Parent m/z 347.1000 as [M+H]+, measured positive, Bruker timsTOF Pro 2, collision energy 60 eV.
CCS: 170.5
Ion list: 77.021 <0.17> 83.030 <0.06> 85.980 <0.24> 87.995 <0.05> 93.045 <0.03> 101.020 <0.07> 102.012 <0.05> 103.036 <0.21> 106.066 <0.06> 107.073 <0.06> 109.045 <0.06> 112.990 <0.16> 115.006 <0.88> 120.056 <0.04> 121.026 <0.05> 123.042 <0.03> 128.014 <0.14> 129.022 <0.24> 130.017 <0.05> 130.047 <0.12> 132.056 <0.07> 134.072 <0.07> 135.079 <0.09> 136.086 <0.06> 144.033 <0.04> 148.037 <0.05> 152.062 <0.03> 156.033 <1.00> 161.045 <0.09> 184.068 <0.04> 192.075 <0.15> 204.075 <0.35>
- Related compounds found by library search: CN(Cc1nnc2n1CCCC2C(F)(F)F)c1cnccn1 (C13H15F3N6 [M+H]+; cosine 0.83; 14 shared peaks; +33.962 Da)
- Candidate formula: C13H14ClF3N6
- Fragment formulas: 204.075 C8H9F3N3+; 156.033 C6H7ClN3+; 115.006 C4H4ClN2+; 103.036 C5H5F2+; 77.021 C3H3F2+
- Substructure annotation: pyrimidine; trifluoromethyl; aryl chloride
- Proposed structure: CN(Cc1nnc2n1CCCC2C(F)(F)F)c1ncncc1Cl
